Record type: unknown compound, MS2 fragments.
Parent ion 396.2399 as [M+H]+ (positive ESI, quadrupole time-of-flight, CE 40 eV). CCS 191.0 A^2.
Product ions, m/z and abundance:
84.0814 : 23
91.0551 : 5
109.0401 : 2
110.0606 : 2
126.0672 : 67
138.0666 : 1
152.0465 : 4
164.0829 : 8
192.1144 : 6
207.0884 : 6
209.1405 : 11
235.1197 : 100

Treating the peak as [M+H]+ leaves a neutral of 396.2399 - 1.0073 = 395.2326 Da.
Formula: C22H29N5O2, +1.3 ppm, RDBE 11 (one of 35 candidates at 10 ppm).
Top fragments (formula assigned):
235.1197 C11H15N4O2+, loss of C11H15N
209.1405 C10H17N4O+, loss of C12H13NO
164.0829 C8H10N3O+, loss of C14H20N2O
126.0672 C5H8N3O+, loss of C17H22N2O
84.0814 C5H10N+, loss of C17H20N4O2; tetrahydropyridinium (piperidine type)
Note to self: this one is COc1ccnc(NC2CCN(C(=O)NCC3(c4ccccc4)CCC3)CC2)n1, C22H29N5O2.
